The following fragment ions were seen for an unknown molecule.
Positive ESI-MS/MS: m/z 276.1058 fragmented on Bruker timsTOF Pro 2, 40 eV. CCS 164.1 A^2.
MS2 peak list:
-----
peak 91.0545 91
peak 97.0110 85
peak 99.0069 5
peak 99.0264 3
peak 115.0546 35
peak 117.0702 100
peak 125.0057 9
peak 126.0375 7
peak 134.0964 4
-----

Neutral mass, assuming [M+H]+: 276.1058 - 1.0073 = 275.0985 Da.
A 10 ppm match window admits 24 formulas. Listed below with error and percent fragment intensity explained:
C15H17NO2S +1.9 ppm, 99%
C12H18FNO3S -2.3 ppm, 88%
C10H18ClN5S +5.0 ppm, 86%
C8H14FN7OS +7.5 ppm, 99%
Tie-break: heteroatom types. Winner C15H17NO2S (+1.9 ppm, RDBE 8); runner-up C8H14FN7OS needs more element kinds.
Assigned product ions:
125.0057 C6H5OS+, loss of C9H13NO
117.0702 C9H9+, loss of C6H9NO2S
115.0546 C9H7+, loss of C6H11NO2S
97.0110 C5H5S+, loss of C10H13NO2
91.0545 C7H7+, loss of C8H11NO2S; benzyl/tropylium
Bond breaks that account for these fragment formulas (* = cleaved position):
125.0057 *C(=O)Cc1cccs1
117.0702 *CC(*)Cc1ccccc1
115.0546 *CC(*)Cc1ccccc1
97.0110 *Cc1cccs1
Best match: O=C(Cc1cccs1)NCC(O)Cc1ccccc1 [C15H17NO2S]
